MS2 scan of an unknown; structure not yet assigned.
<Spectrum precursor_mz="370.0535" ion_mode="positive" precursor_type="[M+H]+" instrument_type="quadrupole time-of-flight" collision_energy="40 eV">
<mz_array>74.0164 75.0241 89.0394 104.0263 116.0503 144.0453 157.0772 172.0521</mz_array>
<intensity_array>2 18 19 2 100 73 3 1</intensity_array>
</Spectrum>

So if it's [M+H]+, the molecule itself is 370.0535 - 1.0073 = 369.0462 Da.
Elemental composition C17H12ClN5OS (+3.0 ppm, RDBE 14), picked from 152 formulas within 10 ppm.
Observed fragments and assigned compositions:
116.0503 C8H6N+, loss of C9H7ClN4OS
89.0394 C7H5+, loss of C10H8ClN5OS
75.0241 C6H3+, loss of C11H10ClN5OS
Top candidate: N-(6-chloro-1,3-benzothiazol-2-yl)-N-methyl-3-(1H-1,2,3-triazol-1-yl)benzamide, C17H12ClN5OS, SMILES CN(C(=O)c1cccc(-n2ccnn2)c1)c1nc2ccc(Cl)cc2s1
